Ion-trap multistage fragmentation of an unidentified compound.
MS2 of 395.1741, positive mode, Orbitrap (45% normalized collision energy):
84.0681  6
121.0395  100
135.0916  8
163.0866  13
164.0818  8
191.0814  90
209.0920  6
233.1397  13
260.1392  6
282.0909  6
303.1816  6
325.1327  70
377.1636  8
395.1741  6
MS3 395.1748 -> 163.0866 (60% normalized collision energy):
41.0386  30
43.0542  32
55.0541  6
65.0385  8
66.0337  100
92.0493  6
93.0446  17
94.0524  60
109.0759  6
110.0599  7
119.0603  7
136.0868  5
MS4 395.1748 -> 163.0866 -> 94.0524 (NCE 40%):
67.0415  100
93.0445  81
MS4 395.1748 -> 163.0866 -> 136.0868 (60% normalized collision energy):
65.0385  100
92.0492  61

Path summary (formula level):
C18H27N4O4S+ -(C9H16N2O3S)-> C9H11N2O+ -(C4H5O)-> C5H6N2+
What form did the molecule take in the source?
[M+H]+
Which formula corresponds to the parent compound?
C18H26N4O4S
SMILES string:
CC(C)C(=O)Nc1cc(C(=O)N2CCN(C3CCS(=O)(=O)C3)CC2)ccn1
